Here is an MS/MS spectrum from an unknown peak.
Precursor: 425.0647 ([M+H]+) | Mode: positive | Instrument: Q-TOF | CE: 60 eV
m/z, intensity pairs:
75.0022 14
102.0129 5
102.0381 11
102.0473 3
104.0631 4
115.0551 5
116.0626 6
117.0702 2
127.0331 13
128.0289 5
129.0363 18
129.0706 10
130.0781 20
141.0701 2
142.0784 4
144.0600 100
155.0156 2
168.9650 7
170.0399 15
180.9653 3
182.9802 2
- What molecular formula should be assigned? C17H21BrN4O2S
- Structure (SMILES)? n1nc(NC(=O)NC2(c3cccc(Br)c3)CCOCC2)sc1C(C)C
